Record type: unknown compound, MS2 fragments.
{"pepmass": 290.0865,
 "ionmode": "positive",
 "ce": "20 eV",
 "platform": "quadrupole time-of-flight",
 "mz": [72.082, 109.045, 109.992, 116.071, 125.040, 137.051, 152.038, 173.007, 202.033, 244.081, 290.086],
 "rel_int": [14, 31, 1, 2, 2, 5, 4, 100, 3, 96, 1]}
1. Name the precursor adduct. [M+H]+
2. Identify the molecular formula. C12H16FNO4S
3. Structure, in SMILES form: CCCN(CC(=O)O)S(=O)(=O)c1ccc(F)cc1C
4. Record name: 2-(N-propyl-4-fluoro-2-methylbenzenesulfonamido)acetic acid
